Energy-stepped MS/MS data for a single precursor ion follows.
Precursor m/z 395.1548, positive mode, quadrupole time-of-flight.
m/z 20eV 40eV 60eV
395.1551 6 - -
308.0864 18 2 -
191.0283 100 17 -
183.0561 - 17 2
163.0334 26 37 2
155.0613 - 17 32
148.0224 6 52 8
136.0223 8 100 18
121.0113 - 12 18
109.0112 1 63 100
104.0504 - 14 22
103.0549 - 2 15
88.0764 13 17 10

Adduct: [M+H]+
Fragments: 308.0864 C17H14N3OS+, 183.0561 C11H7N2O+, 163.0334 C8H7N2S+, 155.0613 C10H7N2+, 148.0224 C8H6NS+, 136.0223 C7H6NS+, 121.0113 C7H5S+, 109.0112 C6H5S+
Formula: C21H22N4O2S
Smiles: Cc1ccc(-c2nc(C#N)c(NCC(c3cccs3)N3CCOCC3)o2)cc1
